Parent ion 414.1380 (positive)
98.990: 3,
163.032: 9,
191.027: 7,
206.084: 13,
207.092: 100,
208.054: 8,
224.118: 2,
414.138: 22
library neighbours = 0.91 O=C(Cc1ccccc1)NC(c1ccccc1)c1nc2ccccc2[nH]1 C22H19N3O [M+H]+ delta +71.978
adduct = [M+H]+
formula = C23H19N5OS
rdbe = 17
smiles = C(C(=O)NC(c1ccccc1)c1nc2ccccc2[nH]1)c1csc(-n2cccc2)n1
instrument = Orbitrap ID-X
collision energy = merged NCE 20/30/60
